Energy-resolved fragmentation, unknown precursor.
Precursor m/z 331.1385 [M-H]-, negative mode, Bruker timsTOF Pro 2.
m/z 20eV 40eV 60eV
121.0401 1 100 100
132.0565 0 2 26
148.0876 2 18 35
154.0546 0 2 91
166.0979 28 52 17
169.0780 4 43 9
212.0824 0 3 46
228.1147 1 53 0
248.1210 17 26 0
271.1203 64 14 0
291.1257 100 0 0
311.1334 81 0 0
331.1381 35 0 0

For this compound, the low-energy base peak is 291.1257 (C14H16FN4O2-) and the high-energy base peak is 121.0401 (C6H5N2O-).
1. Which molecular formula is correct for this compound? C14H19F3N4O2
2. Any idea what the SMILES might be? CC(C)(C)c1cc(C(=O)N2CC(C(N)=O)C(C(F)(F)F)C2)[nH]n1
